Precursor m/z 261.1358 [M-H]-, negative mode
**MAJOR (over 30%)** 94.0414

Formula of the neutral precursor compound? C13H18N4O2. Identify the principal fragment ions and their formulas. 94.0414 C4H4N3-. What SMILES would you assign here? CCCC(=O)N1CCCC1C(=O)Nc1cnccn1. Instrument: Bruker timsTOF Pro 2. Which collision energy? 60 eV. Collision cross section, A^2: 162.7.
